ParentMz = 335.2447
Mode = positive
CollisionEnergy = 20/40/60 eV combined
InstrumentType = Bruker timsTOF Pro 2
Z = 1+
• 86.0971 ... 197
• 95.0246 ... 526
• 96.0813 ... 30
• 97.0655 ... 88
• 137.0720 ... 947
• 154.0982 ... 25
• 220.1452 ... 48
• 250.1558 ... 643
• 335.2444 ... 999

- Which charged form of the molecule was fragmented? [M+H]+
- What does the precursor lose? C5H11N (piperidine) to 250.1558
- Composition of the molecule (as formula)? C18H30N4O2
- SMILES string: CCCn1cc(C(=O)NCC2(N3CCCCC3)CCOCC2)cn1
- Give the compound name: N-{[4-(piperidin-1-yl)oxan-4-yl]methyl}-1-propyl-1H-pyrazole-4-carboxamide
